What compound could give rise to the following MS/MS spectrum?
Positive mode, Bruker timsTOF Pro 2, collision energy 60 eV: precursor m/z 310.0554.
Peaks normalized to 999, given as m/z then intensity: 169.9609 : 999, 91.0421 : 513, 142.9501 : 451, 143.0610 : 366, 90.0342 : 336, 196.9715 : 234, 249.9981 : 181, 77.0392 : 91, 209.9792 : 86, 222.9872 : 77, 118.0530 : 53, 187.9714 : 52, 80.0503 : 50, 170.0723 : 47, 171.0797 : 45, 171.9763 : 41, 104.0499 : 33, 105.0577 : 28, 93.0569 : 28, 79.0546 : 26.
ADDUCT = [M+H]+
FORMULA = C13H16BrN3O
SMILES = Cc1ccc(Br)c(C(=O)N2CC3CCC3(N)C2)n1
